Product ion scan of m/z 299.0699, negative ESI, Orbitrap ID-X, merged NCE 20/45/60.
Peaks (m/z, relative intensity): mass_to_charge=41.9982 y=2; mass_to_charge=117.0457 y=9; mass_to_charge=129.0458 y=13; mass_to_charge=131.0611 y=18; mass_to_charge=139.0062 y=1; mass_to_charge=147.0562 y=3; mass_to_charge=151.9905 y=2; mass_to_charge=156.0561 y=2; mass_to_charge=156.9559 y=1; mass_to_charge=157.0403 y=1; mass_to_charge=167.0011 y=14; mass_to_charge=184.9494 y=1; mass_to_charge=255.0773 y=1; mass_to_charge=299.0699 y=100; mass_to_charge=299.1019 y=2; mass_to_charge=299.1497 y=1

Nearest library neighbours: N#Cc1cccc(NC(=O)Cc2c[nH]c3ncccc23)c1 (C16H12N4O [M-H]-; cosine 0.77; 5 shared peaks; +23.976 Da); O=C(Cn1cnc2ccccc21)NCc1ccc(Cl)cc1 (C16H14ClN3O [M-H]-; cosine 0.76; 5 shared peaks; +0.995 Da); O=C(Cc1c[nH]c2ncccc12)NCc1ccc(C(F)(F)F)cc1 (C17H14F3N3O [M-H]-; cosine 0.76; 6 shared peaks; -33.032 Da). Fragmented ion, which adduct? [M-H]-. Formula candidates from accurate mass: C7H17ClN6O3S (+0.1 ppm), C15H13ClN4O (-2.0 ppm), C12H16N2O5S (-2.7 ppm), C8H12F4N6S (-2.8 ppm), C12H13F5O3 (-4.4 ppm); 30 CHNOPSFCl formulas within 5 ppm. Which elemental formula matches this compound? C15H13ClN4O. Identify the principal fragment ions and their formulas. 167.0011 C7H4ClN2O-, 131.0611 C8H7N2-, 129.0458 C8H5N2-, 117.0457 C7H5N2-. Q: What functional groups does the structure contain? amide; pyridine; aryl chloride. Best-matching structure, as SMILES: O=C(Cc1c[nH]c2ncccc12)NCc1cc(Cl)ccn1.
